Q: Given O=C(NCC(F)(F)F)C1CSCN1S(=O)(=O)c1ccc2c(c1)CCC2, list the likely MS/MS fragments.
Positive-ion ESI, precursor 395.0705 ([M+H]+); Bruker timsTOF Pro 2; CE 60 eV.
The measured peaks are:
91.054 31 C7H7+
92.033 2
115.054 100 C9H7+
116.063 5
117.070 77 C9H9+
135.082 2
145.077 14
154.047 8 C5H7F3NO+
165.038 5
CCS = 189.7
